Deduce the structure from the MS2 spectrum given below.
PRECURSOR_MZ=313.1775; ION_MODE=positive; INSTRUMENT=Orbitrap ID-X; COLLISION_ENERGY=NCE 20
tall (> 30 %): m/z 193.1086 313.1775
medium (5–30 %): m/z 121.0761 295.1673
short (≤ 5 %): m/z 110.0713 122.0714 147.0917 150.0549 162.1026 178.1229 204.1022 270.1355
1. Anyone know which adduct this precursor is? [M+H]+
2. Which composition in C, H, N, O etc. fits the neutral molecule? C16H20N6O
3. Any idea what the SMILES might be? CNc1nc(C)cc(C(=O)N2CCN(c3ccccn3)CC2)n1
